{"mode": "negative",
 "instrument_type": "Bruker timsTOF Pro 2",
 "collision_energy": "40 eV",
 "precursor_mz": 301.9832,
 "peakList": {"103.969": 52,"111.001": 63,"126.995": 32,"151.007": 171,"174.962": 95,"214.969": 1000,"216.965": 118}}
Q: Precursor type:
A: [M-H]-
Q: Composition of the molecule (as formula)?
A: C10H10ClN3O2S2
Q: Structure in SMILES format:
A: CCc1nnc(NS(=O)(=O)c2ccc(Cl)cc2)s1
